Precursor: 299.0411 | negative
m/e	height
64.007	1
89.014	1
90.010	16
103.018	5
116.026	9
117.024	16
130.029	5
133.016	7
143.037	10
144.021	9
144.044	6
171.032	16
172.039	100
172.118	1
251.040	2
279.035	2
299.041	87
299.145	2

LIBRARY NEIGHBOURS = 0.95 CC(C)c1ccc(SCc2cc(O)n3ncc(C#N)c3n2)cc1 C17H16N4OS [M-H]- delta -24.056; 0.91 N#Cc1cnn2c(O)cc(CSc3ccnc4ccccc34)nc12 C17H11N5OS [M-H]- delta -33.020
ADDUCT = [M-H]-
CANDIDATE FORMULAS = C14H9FN4OS (+0.9 ppm), C6H13F4N2O5P (-4.8 ppm), C14H6F2N4O2 (+8.3 ppm), C7H14FN4O4PS (+8.8 ppm); 62 CHNOPSFCl formulas within 10 ppm
FORMULA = C14H9FN4OS
FRAGMENTS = 172.039 C8H4N4O-, 171.032 C8H3N4O-, 144.021 C7H2N3O-, 143.037 C7H3N4-, 116.026 C6H2N3-
GROUPS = nitrile; thioether; benzene ring; pyrazole; pyrimidine; aryl fluoride
NAME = 5-{[(2-fluorophenyl)sulfanyl]methyl}-7-hydroxypyrazolo[1,5-a]pyrimidine-3-carbonitrile
SMILES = N#Cc1cnn2c(O)cc(CSc3ccccc3F)nc12
INSTRUMENT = Bruker timsTOF Pro 2
COLLISION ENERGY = 20/40/60 eV combined
CCS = 163.6
